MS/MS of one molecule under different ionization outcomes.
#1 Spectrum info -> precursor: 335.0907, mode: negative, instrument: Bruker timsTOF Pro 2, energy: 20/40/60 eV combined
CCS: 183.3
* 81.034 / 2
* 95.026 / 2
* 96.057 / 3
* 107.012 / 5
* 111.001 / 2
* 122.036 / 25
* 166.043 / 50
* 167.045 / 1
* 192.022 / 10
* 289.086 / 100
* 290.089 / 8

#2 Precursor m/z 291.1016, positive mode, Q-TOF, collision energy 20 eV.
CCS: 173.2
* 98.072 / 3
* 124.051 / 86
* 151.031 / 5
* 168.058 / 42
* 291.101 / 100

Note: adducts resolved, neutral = 290.0925 from 335.0907 as [M+HCOO]-, 290.0943 from 291.1016 as [M+H]+.
{"formula": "C14H15ClN4O", "fragments": "from the [M+H]+ precursor, 168.058 C9H11ClN+; 151.031 C9H8Cl+; 124.051 C5H6N3O+", "smiles": "Cn1cc(NC(=O)NC2(c3cccc(Cl)c3)CC2)cn1"}
